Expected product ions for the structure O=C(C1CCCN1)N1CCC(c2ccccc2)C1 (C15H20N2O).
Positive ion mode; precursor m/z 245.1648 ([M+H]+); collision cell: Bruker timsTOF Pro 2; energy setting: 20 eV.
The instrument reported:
- INTENSE [over 30%]: 245.166 [C15H21N2O+] / 148.113 [C10H14N+] / 70.065 [C4H8N+]
- MODERATE [5 to 30%]: 176.108 [C11H14NO+]
Collision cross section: 161.4
